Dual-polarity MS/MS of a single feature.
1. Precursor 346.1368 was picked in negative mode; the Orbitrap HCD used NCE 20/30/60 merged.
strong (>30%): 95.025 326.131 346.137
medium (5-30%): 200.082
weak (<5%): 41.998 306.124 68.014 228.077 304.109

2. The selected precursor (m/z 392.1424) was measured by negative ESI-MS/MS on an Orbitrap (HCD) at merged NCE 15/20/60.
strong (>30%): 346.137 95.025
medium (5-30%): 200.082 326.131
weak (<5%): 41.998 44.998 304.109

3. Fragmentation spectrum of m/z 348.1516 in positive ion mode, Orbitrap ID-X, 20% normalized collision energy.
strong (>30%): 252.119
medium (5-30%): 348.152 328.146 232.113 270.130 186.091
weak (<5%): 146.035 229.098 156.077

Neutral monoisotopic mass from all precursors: 347.1441 from 346.1368 as [M-H]-; 347.1442 from 392.1424 as [M+HCOO]-; 347.1443 from 348.1516 as [M+H]+.
1. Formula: C18H19F2N3O2
2. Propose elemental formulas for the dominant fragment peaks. from the [M-H]- precursor, 326.131 C18H17FN3O2-; 200.082 C11H10N3O-; 95.025 C4H3N2O-; 41.998 CNO-
3. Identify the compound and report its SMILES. O=C(Nc1cccc(Cn2cccnc2=O)c1)C1CCCC(F)(F)C1
4. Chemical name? 3,3-difluoro-N-{3-[(2-oxo-1,2-dihydropyrimidin-1-yl)methyl]phenyl}cyclohexane-1-carboxamide
